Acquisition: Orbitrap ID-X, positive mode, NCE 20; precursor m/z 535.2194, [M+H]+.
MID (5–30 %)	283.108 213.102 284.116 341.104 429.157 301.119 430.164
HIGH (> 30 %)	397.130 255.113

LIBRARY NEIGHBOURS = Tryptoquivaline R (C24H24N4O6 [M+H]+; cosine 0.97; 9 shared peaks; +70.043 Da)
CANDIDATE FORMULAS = C28H30N4O7 (+1.3 ppm), C31H32ClF5 (+1.6 ppm), C21H39Cl2F2N4O3P (+3.1 ppm), C18H36FN4O11P (+3.6 ppm); 212 CHNOPSFCl formulas within 5 ppm
FORMULA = C28H30N4O7
CLASS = Amino acids, peptides, and analogues
SMILES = O=C1N2c3ccccc3C(CC(C(=O)OC)n3cnc4ccccc4c3=O)(OC(=O)C(C)C)C2N(O)C1(C)C
